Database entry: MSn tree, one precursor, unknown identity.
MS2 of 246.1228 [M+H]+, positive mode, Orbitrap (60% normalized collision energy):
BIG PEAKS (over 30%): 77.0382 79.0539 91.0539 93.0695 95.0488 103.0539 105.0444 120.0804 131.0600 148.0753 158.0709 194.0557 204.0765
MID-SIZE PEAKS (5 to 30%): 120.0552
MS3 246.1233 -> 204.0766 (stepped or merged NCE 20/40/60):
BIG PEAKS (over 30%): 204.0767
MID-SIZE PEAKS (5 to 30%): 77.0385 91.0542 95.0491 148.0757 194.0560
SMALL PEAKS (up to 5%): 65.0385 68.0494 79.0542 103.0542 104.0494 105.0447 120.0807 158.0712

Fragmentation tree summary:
C13H16N3O2+ -(C3H6)-> C10H10N3O2+
Formula	C13H15N3O2
Smiles	CC(C)n1ncc2c(C(=O)O)cc(C3CC3)nc21
